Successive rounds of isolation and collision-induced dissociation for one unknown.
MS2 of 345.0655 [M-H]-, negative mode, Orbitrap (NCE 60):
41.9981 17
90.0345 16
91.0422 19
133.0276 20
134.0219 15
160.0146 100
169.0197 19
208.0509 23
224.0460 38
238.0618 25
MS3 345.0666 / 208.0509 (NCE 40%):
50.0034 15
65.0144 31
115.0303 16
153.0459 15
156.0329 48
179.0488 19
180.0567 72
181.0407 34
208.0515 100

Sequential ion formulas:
C15H13N4O4S-, minus C3H7NO3S gives C12H6N3O-
Formula: C15H14N4O4S
Smiles: Cc1noc2ncc(NC(=O)c3cccc(NS(C)(=O)=O)c3)cc12
